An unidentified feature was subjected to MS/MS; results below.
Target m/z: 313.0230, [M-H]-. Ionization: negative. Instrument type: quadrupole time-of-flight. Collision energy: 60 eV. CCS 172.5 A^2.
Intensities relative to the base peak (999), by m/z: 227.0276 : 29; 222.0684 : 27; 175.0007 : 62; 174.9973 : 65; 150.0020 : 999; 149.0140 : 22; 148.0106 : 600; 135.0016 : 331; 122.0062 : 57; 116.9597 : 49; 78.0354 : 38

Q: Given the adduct [M-H]-, what is the neutral mass? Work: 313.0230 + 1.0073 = 314.0303 Da.
93 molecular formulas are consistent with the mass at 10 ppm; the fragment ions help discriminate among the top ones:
C11H11FN4O2S2 -1.5 ppm, 100%
C14H10N4OS2 +2.1 ppm, 100%
C12H15N2O2PS2 -3.1 ppm, 99%
Coverage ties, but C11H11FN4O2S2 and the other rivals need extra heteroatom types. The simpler C14H10N4OS2 is right (+2.1 ppm; RDBE 12).
Fragment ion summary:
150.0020 C7H4NOS-, loss of C7H5N3S
122.0062 C6H4NS-, loss of C8H5N3OS
116.9597 C2HN2S2-, loss of C12H8N2O
78.0354 C5H4N-, loss of C9H5N3OS2
Substructures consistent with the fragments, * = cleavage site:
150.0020 *Sc1ccc(NC(*)=O)cc1
122.0062 *Nc1ccc(S*)cc1
116.9597 *Sc1nncs1
78.0354 *c1ccncc1
The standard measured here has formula C14H10N4OS2 and structure c1cc(NC(=O)c2ccncc2)ccc1Sc1nncs1.
Heads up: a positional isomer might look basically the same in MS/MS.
